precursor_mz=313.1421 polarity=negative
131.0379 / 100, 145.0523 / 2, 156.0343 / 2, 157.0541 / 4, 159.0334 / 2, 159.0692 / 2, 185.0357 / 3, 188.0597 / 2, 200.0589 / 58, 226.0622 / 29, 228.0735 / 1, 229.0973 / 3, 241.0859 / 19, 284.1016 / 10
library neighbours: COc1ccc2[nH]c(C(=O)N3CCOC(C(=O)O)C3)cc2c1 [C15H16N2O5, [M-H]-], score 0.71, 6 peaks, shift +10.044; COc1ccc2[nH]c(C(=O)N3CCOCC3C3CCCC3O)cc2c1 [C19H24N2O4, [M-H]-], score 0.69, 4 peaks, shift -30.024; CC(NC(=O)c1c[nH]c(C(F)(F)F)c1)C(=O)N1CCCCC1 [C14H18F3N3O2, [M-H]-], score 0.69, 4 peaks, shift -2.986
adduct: [M-H]-
neutral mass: 314.1491
formula: C15H18N6O2
fragments: 284.1016 C13H12N6O2-; 241.0859 C11H9N6O-; 229.0973 C13H13N2O2-
smiles: CCOc1ccc2cc(C(=O)NC(C)c3nnnn3C)[nH]c2c1
instrument: Bruker timsTOF Pro 2
collision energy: 40 eV
ccs: 180.5
